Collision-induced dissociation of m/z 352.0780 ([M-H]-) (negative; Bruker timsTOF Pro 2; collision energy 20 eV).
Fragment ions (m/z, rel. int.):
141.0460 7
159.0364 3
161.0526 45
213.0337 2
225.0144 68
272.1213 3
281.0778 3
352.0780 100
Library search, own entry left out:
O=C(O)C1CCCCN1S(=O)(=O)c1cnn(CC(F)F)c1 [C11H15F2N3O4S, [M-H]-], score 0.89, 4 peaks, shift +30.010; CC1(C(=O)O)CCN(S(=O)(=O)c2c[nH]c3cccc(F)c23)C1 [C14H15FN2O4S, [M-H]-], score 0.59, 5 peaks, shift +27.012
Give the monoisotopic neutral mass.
353.0846
Neutral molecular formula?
C15H16FN3O4S
Annotated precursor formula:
C15H15FN3O4S-
Annotate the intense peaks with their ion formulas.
225.0144 C9H6FN2O2S-, 161.0526 C9H6FN2-, 141.0460 C9H5N2-
rdbe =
9
Suggested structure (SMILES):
O=C(O)C1CCCCN1S(=O)(=O)c1cnn(-c2ccccc2F)c1
Identified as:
1-{[1-(2-fluorophenyl)-1H-pyrazol-4-yl]sulfonyl}piperidine-2-carboxylic acid
